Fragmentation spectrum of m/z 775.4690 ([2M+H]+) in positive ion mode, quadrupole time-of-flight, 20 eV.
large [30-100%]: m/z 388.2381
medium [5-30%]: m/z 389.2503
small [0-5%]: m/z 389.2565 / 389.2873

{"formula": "C25H29N3O"}
